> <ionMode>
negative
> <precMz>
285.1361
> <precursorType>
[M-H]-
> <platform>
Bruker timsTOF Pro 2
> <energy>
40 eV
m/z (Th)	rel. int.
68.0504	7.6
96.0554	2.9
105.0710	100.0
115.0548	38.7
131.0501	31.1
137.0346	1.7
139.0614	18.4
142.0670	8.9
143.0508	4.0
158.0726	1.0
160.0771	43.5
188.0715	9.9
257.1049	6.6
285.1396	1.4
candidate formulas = C15H18N4O2 (+1.4 ppm), C10H21F3N4S (-1.8 ppm), C15H26OS2 (+3.0 ppm), C9H20F2N4O4 (-6.6 ppm), C8H15FN10O (+6.8 ppm); 24 CHNOPSFCl formulas within 10 ppm
formula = C15H18N4O2
precursor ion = C15H17N4O2-
fragments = 188.0715 C11H10NO2-; 160.0771 C10H10NO-; 142.0670 C10H8N-; 139.0614 C5H7N4O-; 131.0501 C9H7O-; 115.0548 C9H7-; 105.0710 C8H9-; 68.0504 C4H6N-
smiles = CCn1nncc1C(=O)NCC1(O)Cc2ccccc2C1
